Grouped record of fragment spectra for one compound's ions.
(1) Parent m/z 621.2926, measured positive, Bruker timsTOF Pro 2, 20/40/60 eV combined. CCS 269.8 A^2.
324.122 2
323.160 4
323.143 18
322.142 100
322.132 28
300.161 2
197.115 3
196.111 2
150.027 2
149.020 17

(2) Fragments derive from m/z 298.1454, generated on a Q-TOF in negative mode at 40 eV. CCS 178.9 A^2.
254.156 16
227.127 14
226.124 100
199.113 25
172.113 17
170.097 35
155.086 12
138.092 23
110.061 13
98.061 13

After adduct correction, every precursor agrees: 299.1517 from 621.2926 as [2M+Na]+, 299.1527 from 298.1454 as [M-H]-.
Q: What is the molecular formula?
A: C18H21NO3
Q: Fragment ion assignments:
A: from the [M-H]- precursor, 226.124 C15H16NO-, 199.113 C14H15O-, 172.113 C12H14N-, 170.097 C12H12N-, 138.092 C8H12NO-
Q: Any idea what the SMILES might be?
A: OC(=O)C1CCC1C(=O)N1CC2CC2(c2ccc(C)cc2)C1
Q: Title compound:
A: rac-(1R,2S)-2-[1-(4-methylphenyl)-3-azabicyclo[3.1.0]hexane-3-carbonyl]cyclobutane-1-carboxylic acid
